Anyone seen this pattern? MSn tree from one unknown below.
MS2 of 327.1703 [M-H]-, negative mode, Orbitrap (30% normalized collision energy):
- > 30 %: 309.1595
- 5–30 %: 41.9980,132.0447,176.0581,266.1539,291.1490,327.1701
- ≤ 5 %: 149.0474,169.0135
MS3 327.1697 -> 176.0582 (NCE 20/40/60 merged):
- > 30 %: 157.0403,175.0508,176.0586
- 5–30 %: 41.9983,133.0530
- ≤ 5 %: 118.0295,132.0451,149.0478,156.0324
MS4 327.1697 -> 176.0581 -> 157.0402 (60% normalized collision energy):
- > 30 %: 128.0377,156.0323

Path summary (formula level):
C19H23N2O3- -(C10H15O)-> C9H8N2O2- -(H3O)-> C9H5N2O-
Provide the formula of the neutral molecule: C19H24N2O3. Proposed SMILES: C(NC(C)CCc1ccccc1)C(O)c1ccc(O)c(C(N)=O)c1. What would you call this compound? labetalol.
